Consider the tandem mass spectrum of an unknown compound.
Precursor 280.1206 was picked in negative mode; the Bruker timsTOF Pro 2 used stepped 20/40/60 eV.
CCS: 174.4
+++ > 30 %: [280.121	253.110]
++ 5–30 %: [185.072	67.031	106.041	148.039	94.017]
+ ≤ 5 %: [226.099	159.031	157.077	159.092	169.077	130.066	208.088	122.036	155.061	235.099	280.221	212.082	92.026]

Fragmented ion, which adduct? [M-H]-
Interpreted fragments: 185.072 C11H9N2O-; 159.031 C7H3N4O-; 157.077 C10H9N2-; 67.031 C3H3N2-
To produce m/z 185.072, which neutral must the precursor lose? C4H5N3
Formula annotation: C15H15N5O
Annotation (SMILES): Cc1ccc(-n2cc(NC(=O)c3cc[nH]n3)cn2)c(C)c1
